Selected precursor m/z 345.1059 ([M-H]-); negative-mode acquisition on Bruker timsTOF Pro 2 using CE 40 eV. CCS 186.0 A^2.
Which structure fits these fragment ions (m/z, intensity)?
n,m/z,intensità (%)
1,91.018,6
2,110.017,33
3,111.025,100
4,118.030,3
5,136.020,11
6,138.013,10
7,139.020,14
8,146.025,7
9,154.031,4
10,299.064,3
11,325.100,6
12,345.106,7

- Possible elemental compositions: C18H16F2N2O3 (+0.8 ppm), C20H20ClFO2 (-1.2 ppm), C13H17ClF2N6O (+3.3 ppm), C17H18N2O6 (-9.6 ppm); 89 CHNOPSFCl formulas within 10 ppm
- Formula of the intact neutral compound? C18H16F2N2O3
- SMILES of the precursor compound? O=C(NC1CCCN(c2ccccc2F)C1=O)c1ccc(O)cc1F
- Compound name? 2-fluoro-N-[1-(2-fluorophenyl)-2-oxopiperidin-3-yl]-4-hydroxybenzamide
